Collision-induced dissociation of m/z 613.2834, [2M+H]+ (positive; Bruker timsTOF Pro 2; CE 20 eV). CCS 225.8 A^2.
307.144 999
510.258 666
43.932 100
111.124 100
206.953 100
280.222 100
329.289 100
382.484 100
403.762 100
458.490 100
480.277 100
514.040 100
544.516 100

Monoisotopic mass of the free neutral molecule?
306.1380
Give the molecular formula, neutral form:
C16H19FN2O3
The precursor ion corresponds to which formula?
C32H39F2N4O6+
Unsaturation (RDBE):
8
